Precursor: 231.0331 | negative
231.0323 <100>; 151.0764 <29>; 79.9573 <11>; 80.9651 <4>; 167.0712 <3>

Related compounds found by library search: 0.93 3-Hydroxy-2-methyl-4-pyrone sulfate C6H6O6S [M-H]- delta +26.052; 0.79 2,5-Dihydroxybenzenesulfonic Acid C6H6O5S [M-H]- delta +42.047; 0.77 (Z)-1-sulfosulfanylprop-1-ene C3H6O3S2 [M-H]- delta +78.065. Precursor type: [M-H]-. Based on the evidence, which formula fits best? C9H12O5S. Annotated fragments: 151.0764 C9H11O2-, 80.9651 HO3S-, 79.9573 O3S-. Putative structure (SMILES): Cc1cc(OS(=O)(=O)O)c(C)c(O)c1C. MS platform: Orbitrap ID-X. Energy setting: 20% (normalized).
